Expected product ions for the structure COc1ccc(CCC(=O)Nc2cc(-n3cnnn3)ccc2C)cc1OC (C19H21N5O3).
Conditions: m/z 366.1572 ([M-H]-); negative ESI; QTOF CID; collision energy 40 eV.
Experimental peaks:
107.0507 11 C7H7O-
134.0376 12
135.0451 42 C8H7O2-
144.0568 10 C8H6N3-
145.0646 100 C10H9O-
146.0725 70
149.0601 6 C9H9O2-
172.0519 86
186.0672 13
280.1105 5
294.1246 7
308.1050 8
Collision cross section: 189.6
